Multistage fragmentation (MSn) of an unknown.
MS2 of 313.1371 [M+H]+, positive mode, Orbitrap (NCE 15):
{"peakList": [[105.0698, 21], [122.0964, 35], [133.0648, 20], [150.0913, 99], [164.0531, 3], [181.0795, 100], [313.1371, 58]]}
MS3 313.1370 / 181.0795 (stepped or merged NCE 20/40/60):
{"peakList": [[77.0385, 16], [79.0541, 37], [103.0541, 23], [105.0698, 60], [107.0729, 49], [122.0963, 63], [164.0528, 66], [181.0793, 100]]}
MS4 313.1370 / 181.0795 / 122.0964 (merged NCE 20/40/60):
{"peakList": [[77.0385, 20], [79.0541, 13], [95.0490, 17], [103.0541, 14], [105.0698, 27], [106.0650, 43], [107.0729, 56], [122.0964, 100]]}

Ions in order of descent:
C18H21N2OS+, minus C9H8O gives C9H13N2S+, minus CHNS gives C8H12N+
FORMULA: C18H20N2OS
SMILES: C(CC(=O)N=C(S)Nc1cccc(C)c1C)c1ccccc1
